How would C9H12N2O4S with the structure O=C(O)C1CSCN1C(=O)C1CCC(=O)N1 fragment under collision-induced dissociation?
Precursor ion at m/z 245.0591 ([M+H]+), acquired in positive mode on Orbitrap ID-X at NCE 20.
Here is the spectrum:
Ion m/z	norm. int.
84.044	60
88.021	10
134.027	100
199.053	7
227.048	14
245.059	11
